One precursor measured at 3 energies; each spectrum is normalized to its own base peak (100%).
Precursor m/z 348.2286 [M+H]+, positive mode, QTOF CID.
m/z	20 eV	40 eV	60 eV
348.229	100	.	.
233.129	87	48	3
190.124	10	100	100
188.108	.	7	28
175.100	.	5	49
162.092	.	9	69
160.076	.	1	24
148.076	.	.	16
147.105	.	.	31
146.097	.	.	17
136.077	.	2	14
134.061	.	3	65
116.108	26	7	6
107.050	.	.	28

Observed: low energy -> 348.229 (C19H30N3O3+) base peak; high energy -> 190.124 (C12H16NO+) base peak.
{"formula": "C19H29N3O3", "smiles": "COc1cccc(N2CCCC(NC(=O)N3CCC(C)C3CO)C2)c1"}
